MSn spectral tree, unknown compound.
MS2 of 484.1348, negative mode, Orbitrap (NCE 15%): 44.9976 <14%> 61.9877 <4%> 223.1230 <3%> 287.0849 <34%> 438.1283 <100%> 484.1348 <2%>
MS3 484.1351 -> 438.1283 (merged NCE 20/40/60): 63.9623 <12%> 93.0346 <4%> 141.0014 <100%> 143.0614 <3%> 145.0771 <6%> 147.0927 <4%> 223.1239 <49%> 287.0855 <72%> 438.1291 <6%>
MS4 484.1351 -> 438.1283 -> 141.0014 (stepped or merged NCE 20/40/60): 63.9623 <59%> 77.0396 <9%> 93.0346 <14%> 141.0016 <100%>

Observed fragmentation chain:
C24H23FN3O5S- -(CH2O2)-> C23H21FN3O3S- -(C17H16FN3O)-> C6H5O2S-
Question: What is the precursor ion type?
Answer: [M+HCOO]-
Question: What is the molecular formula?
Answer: C23H22FN3O3S
Question: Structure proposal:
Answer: O=C(NCc1ccc(F)cc1)Nc1ccc2c(c1)N(S(=O)(=O)c1ccccc1)CCC2
